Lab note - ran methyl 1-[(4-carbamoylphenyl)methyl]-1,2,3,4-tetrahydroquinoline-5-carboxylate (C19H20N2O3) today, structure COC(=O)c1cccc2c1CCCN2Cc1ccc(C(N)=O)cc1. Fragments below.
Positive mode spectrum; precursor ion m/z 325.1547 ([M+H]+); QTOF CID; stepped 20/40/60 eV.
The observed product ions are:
mz	106.066	117.058	130.066	131.074	132.081	134.061	158.061	159.068	160.076	174.056	176.072	190.087	191.095	293.129	308.129	325.155
Abund	37	5	25	37	24	28	8	13	5	3	22	35	100	21	4	17
Collision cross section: 182.6
